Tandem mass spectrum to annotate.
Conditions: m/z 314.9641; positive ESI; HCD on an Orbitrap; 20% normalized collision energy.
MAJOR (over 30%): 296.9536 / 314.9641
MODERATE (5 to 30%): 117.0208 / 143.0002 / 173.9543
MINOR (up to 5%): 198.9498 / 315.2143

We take [M+H]+, so the intact neutral weighs 314.9641 - 1.0073 = 313.9568 Da.
Elemental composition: C10H8BrClN4O, -0.6 ppm, RDBE 8.
Main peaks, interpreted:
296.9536 C10H7BrClN4+, loss of water (H2O)
198.9498 C6H4BrN2O+, loss of C4H5ClN2
143.0002 C5H4ClN2O+, loss of C5H5BrN2
117.0208 C4H6ClN2+, loss of C6H3BrN2O
Matched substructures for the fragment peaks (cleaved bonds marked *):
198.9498 *C(=O)Nc1ccc(Br)cn1
143.0002 *C(=O)c1c(Cl)cnn1C
117.0208 *c1c(Cl)cnn1C
Taken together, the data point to Cn1ncc(Cl)c1C(=O)Nc1ccc(Br)cn1 (C10H8BrClN4O).
